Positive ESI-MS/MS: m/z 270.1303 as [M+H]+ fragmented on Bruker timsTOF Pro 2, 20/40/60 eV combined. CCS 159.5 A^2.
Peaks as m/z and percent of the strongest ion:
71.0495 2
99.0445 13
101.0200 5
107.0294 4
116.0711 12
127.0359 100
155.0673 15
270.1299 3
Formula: C14H17F2NO2. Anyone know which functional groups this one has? amide, benzene ring, aryl fluoride. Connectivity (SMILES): CCC(NC(=O)C1CCOC1)c1cc(F)ccc1F.
